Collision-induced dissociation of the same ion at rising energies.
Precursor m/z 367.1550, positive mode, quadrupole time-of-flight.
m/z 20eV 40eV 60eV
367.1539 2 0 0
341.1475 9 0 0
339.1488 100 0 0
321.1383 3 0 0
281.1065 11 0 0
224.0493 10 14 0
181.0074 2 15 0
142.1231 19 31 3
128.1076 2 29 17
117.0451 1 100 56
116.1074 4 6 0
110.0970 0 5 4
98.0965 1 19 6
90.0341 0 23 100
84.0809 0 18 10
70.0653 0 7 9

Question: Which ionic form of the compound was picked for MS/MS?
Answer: [M+H]+
Question: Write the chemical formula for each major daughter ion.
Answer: 142.1231 C8H16NO+, 128.1076 C7H14NO+, 98.0965 C6H12N+, 84.0809 C5H10N+
Question: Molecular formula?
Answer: C15H22N6O3S
Question: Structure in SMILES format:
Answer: CC1CN(CCNS(=O)(=O)c2cccc(-n3cnnn3)c2)CC(C)O1
Question: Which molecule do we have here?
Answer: N-[2-(2,6-dimethylmorpholin-4-yl)ethyl]-3-(1H-1,2,3,4-tetrazol-1-yl)benzene-1-sulfonamide
